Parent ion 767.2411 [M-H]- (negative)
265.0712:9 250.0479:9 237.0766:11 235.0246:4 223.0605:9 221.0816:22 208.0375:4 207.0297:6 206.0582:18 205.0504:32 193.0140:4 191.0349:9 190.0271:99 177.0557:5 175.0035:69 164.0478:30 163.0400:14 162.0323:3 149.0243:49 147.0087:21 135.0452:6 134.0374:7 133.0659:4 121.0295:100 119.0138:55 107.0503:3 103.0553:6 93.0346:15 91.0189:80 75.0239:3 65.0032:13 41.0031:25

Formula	C35H44O19
Diagnostic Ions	163.0400 = coumarate
Np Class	Shikimates and Phenylpropanoids; Lignans
Smiles	COc1cc(C=CC(=O)OCC2OC(OC3(CO)OC(CO)C(O)C3OC(=O)C=Cc3cc(OC)c(OC)c(OC)c3)C(O)C(O)C2O)cc(OC)c1O
Name	Tenuifoliside C
Main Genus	Polygala
Instrument	Orbitrap ID-X, MSn scans merged into one pseudo-MS2
Collision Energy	stepped or merged NCE 20/30/40/60
